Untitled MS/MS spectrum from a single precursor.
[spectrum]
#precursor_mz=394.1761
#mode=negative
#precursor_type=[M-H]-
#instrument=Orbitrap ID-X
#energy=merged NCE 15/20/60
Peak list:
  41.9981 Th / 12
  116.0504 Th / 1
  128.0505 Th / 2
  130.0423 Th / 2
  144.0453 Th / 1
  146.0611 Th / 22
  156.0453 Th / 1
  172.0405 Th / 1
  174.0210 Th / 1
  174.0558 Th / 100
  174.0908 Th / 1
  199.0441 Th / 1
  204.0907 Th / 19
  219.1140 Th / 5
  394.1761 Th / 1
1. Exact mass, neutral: 395.1845
2. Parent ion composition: C22H24N3O4-
3. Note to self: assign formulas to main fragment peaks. 204.0907 C11H12N2O2-; 174.0558 C10H8NO2-; 146.0611 C9H8NO-
4. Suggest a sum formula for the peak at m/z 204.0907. C11H12N2O2-
5. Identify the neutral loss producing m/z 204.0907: C11H12NO2
6. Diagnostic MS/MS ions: 41.9981 = cyanate
7. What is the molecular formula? C22H25N3O4
8. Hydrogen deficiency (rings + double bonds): 12
9. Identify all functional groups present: amide; alcohol; methoxy; urea; benzene ring; pyrrolidine
10. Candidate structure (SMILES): c1cccc2c1CC(O)C2NC(=O)Nc1cc(C(=O)N2CCCC2)ccc1OC
